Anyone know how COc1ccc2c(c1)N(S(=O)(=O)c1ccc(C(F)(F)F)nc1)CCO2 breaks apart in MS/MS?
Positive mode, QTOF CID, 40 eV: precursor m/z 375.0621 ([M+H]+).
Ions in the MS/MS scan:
mass=80.0497;height=2(C5H6N+) mass=95.0496;height=3(C6H7O+) mass=104.0499;height=6(C7H6N+) mass=106.0655;height=3(C7H8N+) mass=109.0654;height=6 mass=121.0530;height=4 mass=123.0444;height=6(C7H7O2+) mass=127.0233;height=6 mass=128.0310;height=13(C6H4F2N+) mass=132.0449;height=4(C8H6NO+) mass=133.0522;height=2(C8H7NO+) mass=136.0761;height=31(C8H10NO+) mass=137.0602;height=27(C8H9O2+) mass=144.0259;height=8 mass=147.0295;height=100 mass=149.0474;height=26(C8H7NO2+) mass=164.0321;height=12 mass=164.0711;height=57(C9H10NO2+) mass=191.9927;height=2(C6H4F2NO2S+) mass=211.9992;height=77(C6H5F3NO2S+)
